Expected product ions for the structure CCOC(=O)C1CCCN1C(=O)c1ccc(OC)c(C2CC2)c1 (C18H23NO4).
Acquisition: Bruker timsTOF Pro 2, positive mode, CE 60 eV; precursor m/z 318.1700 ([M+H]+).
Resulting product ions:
# major (> 30 %)
91.0550, 103.0549, 104.0627, 115.0550, 131.0499, 132.0577, 175.0762
# moderate (5–30 %)
77.0397, 78.0472, 107.0500, 117.0705, 128.0627, 147.0814, 173.0604
# minor (≤ 5 %)
89.0393, 102.0472, 117.0339, 127.0542, 130.0416, 145.0655
